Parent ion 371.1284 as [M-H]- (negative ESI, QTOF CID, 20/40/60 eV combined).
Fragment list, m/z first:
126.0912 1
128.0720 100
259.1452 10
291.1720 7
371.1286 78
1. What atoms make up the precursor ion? C16H23N2O6S-
2. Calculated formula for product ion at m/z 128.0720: C6H10NO2-
3. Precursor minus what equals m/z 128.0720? C10H13NO4S
4. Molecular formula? C16H24N2O6S
5. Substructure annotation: carboxylic acid, methoxy, sulfonamide, benzene ring, piperidine
6. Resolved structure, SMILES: O=C(O)C1CCN(S(=O)(=O)NC(COC)c2cccc(OC)c2)CC1
